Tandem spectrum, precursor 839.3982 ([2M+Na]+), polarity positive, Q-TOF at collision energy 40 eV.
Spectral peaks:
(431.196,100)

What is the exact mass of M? 408.2049. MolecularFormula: C24H28N2O4.
